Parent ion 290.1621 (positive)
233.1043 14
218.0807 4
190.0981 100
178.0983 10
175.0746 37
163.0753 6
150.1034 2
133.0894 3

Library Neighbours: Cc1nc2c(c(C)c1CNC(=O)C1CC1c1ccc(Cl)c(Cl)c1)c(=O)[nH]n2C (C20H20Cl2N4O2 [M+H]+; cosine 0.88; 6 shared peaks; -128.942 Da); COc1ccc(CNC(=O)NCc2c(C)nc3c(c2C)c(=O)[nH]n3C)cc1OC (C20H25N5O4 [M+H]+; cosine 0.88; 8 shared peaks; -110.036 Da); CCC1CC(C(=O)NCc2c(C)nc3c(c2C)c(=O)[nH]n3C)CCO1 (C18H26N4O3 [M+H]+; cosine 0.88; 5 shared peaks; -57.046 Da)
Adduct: [M+H]+
Candidate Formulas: C9H22F3N5S (+0.1 ppm), C13H24ClN3O2 (-3.0 ppm), C14H19N5O2 (+3.3 ppm), C14H27NOS2 (+4.9 ppm), C13H23NO6 (+7.9 ppm); 13 CHNOPSFCl formulas within 10 ppm
Formula: C14H19N5O2
Smiles: Cc1nc2c(c(C)c1CNC(=O)NC1CC1)c(=O)[nH]n2C
Instrument: Bruker timsTOF Pro 2
Collision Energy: 40 eV
